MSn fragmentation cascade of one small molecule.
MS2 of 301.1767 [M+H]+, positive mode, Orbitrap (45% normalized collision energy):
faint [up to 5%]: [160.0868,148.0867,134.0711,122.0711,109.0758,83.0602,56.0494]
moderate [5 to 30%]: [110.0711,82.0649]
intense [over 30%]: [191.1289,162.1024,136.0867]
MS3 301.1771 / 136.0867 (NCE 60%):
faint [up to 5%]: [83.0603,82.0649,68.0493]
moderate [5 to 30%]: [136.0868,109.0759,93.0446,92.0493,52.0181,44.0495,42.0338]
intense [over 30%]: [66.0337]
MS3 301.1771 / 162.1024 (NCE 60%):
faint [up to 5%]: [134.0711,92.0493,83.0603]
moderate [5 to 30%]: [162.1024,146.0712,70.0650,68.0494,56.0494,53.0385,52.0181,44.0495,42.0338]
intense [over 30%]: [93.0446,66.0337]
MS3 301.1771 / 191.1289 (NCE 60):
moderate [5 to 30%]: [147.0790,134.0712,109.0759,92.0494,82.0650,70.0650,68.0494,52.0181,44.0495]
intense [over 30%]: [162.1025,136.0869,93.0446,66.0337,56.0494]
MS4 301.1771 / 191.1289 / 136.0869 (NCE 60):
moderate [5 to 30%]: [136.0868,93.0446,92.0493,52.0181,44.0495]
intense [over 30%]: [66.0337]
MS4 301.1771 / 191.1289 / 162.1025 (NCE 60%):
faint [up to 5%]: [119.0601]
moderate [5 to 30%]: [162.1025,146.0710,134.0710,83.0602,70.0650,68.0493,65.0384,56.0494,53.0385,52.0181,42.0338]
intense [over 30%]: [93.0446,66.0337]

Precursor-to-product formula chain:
C15H21N6O+, minus C8H11N3O gives C7H10N3+
C15H21N6O+, minus C6H9N3O gives C9H12N3+
C15H21N6O+, minus C5H6N2O gives C10H15N4+, minus C3H5N gives C7H10N3+
C15H21N6O+, minus C5H6N2O gives C10H15N4+, minus CH3N gives C9H12N3+
Write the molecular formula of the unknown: C15H20N6O. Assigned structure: c1(CN2CCN(c3cc(C)ncn3)CC2)nnc(C2CC2)o1.
